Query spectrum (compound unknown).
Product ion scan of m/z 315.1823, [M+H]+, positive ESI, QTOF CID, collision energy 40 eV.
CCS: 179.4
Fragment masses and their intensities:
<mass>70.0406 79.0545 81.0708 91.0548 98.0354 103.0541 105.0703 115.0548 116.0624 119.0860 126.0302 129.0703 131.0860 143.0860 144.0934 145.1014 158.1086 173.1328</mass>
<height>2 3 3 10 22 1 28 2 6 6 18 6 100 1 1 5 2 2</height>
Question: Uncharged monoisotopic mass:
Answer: 314.1743
Question: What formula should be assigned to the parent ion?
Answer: C17H23N4O2+
Question: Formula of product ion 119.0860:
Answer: C9H11+
Question: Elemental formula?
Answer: C17H22N4O2
Question: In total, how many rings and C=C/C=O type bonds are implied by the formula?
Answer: 9
Question: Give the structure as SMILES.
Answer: C1CC(c2ccc(C)cc2)C(CC)N1C(=O)Cn1cn[nH]c1=O
